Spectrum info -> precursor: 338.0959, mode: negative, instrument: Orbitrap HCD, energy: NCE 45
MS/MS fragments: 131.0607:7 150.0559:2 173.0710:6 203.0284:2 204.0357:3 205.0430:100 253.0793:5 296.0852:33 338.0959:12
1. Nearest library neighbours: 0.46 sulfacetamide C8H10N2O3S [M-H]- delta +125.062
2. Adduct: [M-H]-
3. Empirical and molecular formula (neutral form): C18H17N3O2S
4. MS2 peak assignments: 296.0852 C16H14N3OS-; 253.0793 C15H13N2S-; 205.0430 C10H9N2OS-
5. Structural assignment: CC(=O)Nc1cccc(Oc2nc(C)nc3sc4c(c23)CCC4)c1
